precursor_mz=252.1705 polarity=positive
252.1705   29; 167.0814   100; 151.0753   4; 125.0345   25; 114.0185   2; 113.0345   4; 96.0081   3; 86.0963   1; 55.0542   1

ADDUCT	[M+H]+
NEUTRAL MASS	251.1634
CANDIDATE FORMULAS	C13H21N3O2 (-0.6 ppm), C8H22ClN7 (+2.8 ppm)
FORMULA	C13H21N3O2
SMILES	CC(CNC(=O)c1cocn1)CN1CCCCC1
INSTRUMENT	Orbitrap ID-X
COLLISION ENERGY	NCE 30%
